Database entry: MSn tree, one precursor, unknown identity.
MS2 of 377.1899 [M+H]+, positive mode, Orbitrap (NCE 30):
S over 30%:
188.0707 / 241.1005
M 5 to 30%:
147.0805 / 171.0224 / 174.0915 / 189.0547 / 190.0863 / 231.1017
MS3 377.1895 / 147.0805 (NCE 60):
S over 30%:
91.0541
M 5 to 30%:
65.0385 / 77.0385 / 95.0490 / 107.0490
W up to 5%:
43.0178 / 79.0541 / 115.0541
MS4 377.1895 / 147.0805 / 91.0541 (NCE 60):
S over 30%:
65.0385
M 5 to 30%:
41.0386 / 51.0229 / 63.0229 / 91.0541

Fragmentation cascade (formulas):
C20H29N2O3S+, minus C10H18N2O2S gives C10H11O+, minus C3H4O gives C7H7+
{"formula": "C20H28N2O3S", "smiles": "CCCCCOC(=O)C1=C(C)NC(=S)NC1c1ccccc1OCCC"}
